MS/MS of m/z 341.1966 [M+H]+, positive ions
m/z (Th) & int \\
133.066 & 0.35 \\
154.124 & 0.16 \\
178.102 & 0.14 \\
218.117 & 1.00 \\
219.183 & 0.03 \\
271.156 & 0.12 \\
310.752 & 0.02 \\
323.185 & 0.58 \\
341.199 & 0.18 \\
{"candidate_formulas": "C19H24N4O2 (-1.8 ppm), C12H21FN10O (+2.8 ppm), C14H30FN2O4P (-10.0 ppm); 36 CHNOPSFCl formulas within 10 ppm", "formula": "C19H24N4O2", "smiles": "CC(C)C(=O)N(C)Cc1ccc(C(=O)N2CCc3[nH]ncc3C2)cc1", "name": "N,2-dimethyl-N-[(4-{1H,4H,5H,6H,7H-pyrazolo[4,3-c]pyridine-5-carbonyl}phenyl)methyl]propanamide", "instrument": "Bruker timsTOF Pro 2", "collision_energy": "20 eV", "ccs": "192.7"}
